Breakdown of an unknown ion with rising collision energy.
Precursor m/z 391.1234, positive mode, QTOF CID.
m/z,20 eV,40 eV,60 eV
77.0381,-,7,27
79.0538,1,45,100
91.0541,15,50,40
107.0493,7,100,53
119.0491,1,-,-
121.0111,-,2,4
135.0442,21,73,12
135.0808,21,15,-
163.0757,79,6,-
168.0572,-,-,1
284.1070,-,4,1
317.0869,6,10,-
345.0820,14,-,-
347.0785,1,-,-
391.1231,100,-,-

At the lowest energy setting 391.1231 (C21H19N4O2S+) is the base peak; at the highest, 79.0538 (C6H7+) is.
Question: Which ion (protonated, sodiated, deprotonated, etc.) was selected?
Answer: [M+H]+
Question: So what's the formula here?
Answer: C21H18N4O2S
Question: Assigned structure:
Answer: c1ccccc1-n1ncc2c(SC(C(=O)OCC)c3ccccc3)ncnc21
